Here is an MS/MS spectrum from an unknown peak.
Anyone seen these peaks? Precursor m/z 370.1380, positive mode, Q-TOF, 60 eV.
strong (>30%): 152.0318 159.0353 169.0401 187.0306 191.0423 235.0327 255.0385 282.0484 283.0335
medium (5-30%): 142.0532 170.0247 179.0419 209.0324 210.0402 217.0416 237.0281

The [M+H]+ assignment implies a neutral mass of 370.1380 - 1.0073 = 369.1307 Da.
Mass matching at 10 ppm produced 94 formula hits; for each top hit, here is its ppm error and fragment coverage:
C18H22F2NO3P +0.5 ppm, 93%
C17H18F3N3O3 +1.9 ppm, 100%
C13H20N7O4P -1.9 ppm, 96%
C15H15N9O3 +2.5 ppm, 94%
Given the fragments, C17H18F3N3O3 is the most plausible formula (+1.9 ppm; RDBE 9).
My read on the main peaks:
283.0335 C12H6F3N2O3+, loss of C5H13N
282.0484 C12H7F3N3O2+, loss of C5H12O
255.0385 C11H6F3N2O2+, loss of C6H13NO
237.0281 C11H4F3N2O+, loss of C6H15NO2
210.0402 C10H5F3N2+, loss of C7H14NO3
209.0324 C10H4F3N2+, loss of C7H15NO3
169.0401 C10H5N2O+, loss of C7H14F3NO2
Fragment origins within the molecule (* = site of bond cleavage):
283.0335 *C(=O)c1ccc(-n2ncc(C(=O)O)c2C(F)(F)F)cc1
255.0385 *c1ccc(-n2ncc(C(=O)O)c2C(F)(F)F)cc1
210.0402 *c1ccc(-n2ncc(*)c2C(F)(F)F)cc1
209.0324 *c1ccc(-n2ncc(*)c2C(F)(F)F)cc1
The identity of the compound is c1nn(-c2ccc(C(=O)N(CC)C(C)C)cc2)c(C(F)(F)F)c1C(=O)O, formula C17H18F3N3O3.
